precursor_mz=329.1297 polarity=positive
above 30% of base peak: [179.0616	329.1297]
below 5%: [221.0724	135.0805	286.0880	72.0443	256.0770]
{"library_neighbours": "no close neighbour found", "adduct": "[M+H]+", "candidate_formulas": "C18H17FN2O3 (+0.3 ppm), C16H22FO4P (-4.7 ppm), C14H26Cl2O4 (+4.9 ppm); 30 CHNOPSFCl formulas within 5 ppm", "formula": "C18H17FN2O3", "precursor_ion": "C18H18FN2O3+", "fragments": "221.0724 C11H10FN2O2+, 179.0616 C9H8FN2O+", "rdbe": "11", "groups": "methoxy, benzene ring, morpholine, aryl fluoride", "smiles": "COc1ccc(C2CN(c3nc4ccc(F)cc4o3)CCO2)cc1", "instrument": "Orbitrap ID-X", "collision_energy": "NCE 20"}
